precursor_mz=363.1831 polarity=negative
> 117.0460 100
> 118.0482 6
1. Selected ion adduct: [M-H]-
2. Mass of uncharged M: 364.1899
3. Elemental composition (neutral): C21H24N4O2
4. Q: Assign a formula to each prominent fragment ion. 117.0460 C7H5N2-
5. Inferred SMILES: CCN(CC)C(=O)c1cccc(NC(=O)C(C)n2cnc3ccccc32)c1
6. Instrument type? Bruker timsTOF Pro 2
7. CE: 60 eV
8. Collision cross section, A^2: 196.1
